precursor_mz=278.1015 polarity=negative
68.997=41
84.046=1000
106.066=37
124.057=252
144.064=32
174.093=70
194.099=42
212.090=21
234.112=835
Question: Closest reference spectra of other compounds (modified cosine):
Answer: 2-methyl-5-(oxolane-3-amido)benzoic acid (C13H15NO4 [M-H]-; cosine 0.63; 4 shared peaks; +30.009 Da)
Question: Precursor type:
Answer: [M-H]-
Question: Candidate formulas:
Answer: C12H16F3NO3 (+2.0 ppm), C18H17NS (+2.2 ppm), C15H15F2NO2 (+6.1 ppm); 19 CHNOPSFCl formulas within 10 ppm
Question: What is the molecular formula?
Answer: C12H16F3NO3
Question: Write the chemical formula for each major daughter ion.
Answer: 234.112 C11H15F3NO-; 194.099 C11H13FNO-; 174.093 C11H12NO-; 124.057 C7H7FN-; 106.066 C7H8N-; 84.046 C4H6NO-; 68.997 C3HO2-
Question: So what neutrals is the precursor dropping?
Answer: CO2 (carbon dioxide) to 234.112
Question: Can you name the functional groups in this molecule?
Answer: carboxylic acid; amide; trifluoromethyl
Question: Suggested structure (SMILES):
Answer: O=C(O)C1CC1C(=O)NC1CCCC(C(F)(F)F)C1
Question: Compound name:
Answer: 2-{[3-(trifluoromethyl)cyclohexyl]carbamoyl}cyclopropane-1-carboxylic acid
Question: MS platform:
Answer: Bruker timsTOF Pro 2
Question: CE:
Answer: 40 eV
Question: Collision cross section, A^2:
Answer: 163.3
